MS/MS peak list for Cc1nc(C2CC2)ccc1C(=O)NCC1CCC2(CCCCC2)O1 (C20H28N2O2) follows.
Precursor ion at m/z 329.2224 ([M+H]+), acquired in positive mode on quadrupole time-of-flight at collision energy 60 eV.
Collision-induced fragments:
strong (>30%): 117.058 132.081 160.076
medium (5-30%): 77.039 79.055 91.055 103.055 104.051 105.070 106.068 115.055 130.066 131.073
weak (<5%): 93.058 132.045 162.092
